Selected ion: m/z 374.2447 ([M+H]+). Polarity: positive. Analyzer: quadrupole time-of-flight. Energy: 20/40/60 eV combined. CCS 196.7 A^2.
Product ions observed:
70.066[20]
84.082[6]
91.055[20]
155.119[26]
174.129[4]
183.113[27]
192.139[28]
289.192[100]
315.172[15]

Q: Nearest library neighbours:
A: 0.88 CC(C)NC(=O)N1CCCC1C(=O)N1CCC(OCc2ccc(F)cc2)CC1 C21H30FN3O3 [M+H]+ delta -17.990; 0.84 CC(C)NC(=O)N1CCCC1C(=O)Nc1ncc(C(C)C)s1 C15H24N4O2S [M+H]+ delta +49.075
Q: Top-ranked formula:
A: C21H31N3O3
Q: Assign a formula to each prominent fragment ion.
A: 315.172 C18H23N2O3+; 289.192 C17H25N2O2+; 192.139 C12H18NO+; 183.113 C9H15N2O2+; 155.119 C8H15N2O+; 91.055 C7H7+; 84.082 C5H10N+; 70.066 C4H8N+
Q: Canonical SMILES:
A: CC(C)NC(=O)N1CCCC1C(=O)N1CCC(OCc2ccccc2)CC1
